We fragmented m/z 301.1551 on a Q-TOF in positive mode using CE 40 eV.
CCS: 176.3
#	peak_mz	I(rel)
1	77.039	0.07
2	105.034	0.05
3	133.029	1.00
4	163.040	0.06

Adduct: [M+H]+
Formula: C17H20N2O3
Smiles: C1CN(CCC#C)CCN1C(=O)c1ccc2c(c1)COCO2
